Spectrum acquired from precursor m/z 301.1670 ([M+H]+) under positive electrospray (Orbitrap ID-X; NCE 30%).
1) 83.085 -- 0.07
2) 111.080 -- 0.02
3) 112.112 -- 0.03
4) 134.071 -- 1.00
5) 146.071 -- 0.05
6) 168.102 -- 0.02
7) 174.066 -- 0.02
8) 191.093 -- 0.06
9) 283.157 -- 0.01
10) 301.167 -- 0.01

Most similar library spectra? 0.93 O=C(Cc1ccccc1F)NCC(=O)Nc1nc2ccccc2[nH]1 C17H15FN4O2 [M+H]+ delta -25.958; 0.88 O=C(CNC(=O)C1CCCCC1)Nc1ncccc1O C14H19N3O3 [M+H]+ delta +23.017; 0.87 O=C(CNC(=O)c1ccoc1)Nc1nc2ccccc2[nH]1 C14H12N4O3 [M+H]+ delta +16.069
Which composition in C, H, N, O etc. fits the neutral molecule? C16H20N4O2
For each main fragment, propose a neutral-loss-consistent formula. 191.093 C9H11N4O+; 146.071 C8H8N3+; 134.071 C7H8N3+; 83.085 C6H11+
Compound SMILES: O=C(CNC(=O)C1CCCCC1)Nc1nc2ccccc2[nH]1
